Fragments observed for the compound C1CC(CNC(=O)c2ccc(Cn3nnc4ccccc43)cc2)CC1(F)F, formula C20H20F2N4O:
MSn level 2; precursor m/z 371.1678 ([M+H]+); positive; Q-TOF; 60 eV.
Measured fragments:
| m/z | rel. int. | ion |
|---|---|---|
| 77.039 | 8 |  |
| 79.055 | 9 |  |
| 90.047 | 13 |  |
| 91.054 | 15 | C7H7+ |
| 99.061 | 5 | C6H8F+ |
| 106.065 | 100 | C7H8N+ |
| 107.049 | 4 | C7H7O+ |
| 118.042 | 16 |  |
| 119.073 | 9 |  |
| 120.081 | 21 | C8H10N+ |
| 134.060 | 9 | C8H8NO+ |
| 204.119 | 11 |  |
